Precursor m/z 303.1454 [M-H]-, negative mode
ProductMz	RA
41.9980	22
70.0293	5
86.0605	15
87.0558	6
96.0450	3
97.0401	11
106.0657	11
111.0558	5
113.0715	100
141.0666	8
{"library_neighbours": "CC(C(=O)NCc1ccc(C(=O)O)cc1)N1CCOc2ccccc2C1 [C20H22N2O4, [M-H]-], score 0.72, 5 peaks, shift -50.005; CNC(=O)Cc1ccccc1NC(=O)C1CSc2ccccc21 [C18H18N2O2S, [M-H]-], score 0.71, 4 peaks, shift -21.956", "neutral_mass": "304.1535", "formula": "C15H20N4O3", "fragments": "113.0715 C5H9N2O-, 106.0657 C7H8N-, 97.0401 C4H5N2O-, 86.0605 C4H8NO-, 41.9980 CNO-", "diagnostic_ions": "41.9980 = cyanate", "groups": "amide; lactam; urea; benzene ring", "smiles": "Cc1ccc(N2CCC(NC(=O)C(C)NC(N)=O)C2=O)cc1", "instrument": "Orbitrap ID-X", "collision_energy": "NCE 60"}
